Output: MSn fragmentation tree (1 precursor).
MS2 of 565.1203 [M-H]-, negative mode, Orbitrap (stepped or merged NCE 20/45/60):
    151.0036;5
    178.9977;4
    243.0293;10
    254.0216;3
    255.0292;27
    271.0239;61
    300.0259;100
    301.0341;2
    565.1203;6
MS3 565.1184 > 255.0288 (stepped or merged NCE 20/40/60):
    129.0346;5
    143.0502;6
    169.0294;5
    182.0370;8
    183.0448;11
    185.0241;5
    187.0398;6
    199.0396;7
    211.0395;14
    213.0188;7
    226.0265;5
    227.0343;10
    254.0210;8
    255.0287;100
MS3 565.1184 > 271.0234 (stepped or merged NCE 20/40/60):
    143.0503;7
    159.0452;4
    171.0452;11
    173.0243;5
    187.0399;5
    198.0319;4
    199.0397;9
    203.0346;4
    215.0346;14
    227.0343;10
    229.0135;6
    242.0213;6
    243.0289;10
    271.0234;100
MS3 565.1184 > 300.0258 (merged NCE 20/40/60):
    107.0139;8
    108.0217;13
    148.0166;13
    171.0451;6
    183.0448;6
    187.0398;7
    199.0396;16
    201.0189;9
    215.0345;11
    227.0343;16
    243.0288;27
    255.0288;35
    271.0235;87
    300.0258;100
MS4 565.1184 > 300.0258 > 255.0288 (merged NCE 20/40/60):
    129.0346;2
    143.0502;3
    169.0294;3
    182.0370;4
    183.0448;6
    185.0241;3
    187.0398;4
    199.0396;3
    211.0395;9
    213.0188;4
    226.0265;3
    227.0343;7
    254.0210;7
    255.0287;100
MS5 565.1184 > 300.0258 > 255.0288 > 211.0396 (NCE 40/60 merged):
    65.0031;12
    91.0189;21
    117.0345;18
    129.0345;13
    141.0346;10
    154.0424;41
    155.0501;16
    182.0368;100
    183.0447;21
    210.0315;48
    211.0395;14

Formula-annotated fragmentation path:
C25H25O15- -(C11H18O10)-> C14H7O5-
C25H25O15- -(C11H18O9)-> C14H7O6-
C25H25O15- -(C10H17O8)-> C15H8O7- -(CHO2)-> C14H7O5- -(CO2)-> C13H7O3-
1. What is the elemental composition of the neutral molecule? C25H26O15
2. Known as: Quercetin 3-xylosyl-(1->2)-alpha-L-arabinofuranoside
3. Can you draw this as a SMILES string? O=c1c(OC2OC(CO)C(O)C2OC2OCC(O)C(O)C2O)c(-c2ccc(O)c(O)c2)oc2cc(O)cc(O)c12
4. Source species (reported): Persoonia gunnii, Cenarrhenes nitida, Bellendena montana, Andromeda polifolia
